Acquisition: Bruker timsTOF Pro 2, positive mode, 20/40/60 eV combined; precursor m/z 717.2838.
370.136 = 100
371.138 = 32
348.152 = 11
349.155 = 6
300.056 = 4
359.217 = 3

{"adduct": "[2M+Na]+", "formula": "C15H20F3N3O3"}
